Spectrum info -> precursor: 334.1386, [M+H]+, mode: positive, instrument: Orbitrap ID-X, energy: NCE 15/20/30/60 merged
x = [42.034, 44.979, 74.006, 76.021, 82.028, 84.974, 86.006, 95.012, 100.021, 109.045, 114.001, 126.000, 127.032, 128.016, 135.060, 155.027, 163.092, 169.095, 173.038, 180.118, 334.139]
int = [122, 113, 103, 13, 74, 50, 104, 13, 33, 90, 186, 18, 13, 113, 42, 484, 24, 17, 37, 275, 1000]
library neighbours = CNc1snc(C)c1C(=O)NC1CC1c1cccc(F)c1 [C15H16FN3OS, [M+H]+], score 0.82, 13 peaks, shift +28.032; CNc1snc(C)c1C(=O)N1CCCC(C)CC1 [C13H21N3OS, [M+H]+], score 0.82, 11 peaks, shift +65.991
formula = C17H20FN3OS
smiles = CNc1snc(C)c1C(=O)N1CCC(Cc2ccc(F)cc2)C1
